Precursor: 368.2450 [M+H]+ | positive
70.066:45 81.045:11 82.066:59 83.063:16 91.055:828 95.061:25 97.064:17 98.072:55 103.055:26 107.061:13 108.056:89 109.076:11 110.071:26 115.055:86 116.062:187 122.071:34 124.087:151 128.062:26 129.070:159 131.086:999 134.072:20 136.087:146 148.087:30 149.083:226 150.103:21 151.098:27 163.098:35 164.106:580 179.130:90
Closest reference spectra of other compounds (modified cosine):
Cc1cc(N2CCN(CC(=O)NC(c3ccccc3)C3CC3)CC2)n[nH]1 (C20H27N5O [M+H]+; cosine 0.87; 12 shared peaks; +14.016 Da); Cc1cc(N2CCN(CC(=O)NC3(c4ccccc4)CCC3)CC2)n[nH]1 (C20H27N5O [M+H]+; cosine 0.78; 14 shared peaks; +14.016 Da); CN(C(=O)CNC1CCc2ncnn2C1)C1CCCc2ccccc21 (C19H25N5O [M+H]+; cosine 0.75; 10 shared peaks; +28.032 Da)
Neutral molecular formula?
C21H29N5O
What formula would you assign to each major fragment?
164.106 C10H14NO+, 149.083 C7H9N4+, 136.087 C7H10N3+, 131.086 C10H11+, 129.070 C10H9+, 124.087 C6H10N3+, 116.062 C9H8+, 91.055 C7H7+
Diagnostic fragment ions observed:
91.055 = benzyl/tropylium
SMILES:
Cc1cc(N2CCN(CC(=O)N(C)C3CCCc4ccccc43)CC2)n[nH]1
MS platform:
Bruker timsTOF Pro 2
CE:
60 eV
CCS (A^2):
196.2
